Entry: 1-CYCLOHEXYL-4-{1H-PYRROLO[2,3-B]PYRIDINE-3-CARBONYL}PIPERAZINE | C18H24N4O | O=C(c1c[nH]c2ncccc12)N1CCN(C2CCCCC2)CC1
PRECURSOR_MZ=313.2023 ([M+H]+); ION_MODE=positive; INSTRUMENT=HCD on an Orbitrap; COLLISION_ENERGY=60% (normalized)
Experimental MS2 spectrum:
44.0494   0.046, 55.0541   0.065, 83.0853   0.092, 87.0914   0.466, 117.0446   0.038, 145.0394   1.000, 169.1698   0.296
